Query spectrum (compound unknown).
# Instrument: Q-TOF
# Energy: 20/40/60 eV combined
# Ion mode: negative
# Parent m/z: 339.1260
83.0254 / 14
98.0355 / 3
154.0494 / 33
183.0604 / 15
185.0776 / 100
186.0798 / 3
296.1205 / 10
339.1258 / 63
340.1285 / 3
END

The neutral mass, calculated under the [M-H]- assumption, is 339.1260 + 1.0073 = 340.1333 Da.
formula_candidates=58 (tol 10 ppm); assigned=C18H17FN4O2; error=-0.8 ppm; rdbe=12
Explaining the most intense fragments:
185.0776 C13H10F-, loss of C5H6N4O2
183.0604 C13H8F-, loss of C5H8N4O2
154.0494 C5H6N4O2-, loss of C13H10F
83.0254 C3H3N2O-, loss of C15H13FN2O
Each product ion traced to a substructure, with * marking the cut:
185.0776 *C(c1ccccc1)c1cccc(F)c1
183.0604 *C(c1ccccc1)c1cccc(F)c1
154.0494 *NC(=O)NCc1noc(C)n1
83.0254 *c1noc(C)n1
Structure: Cc1nc(CNC(=O)NC(c2ccccc2)c2cccc(F)c2)no1 (C18H17FN4O2).
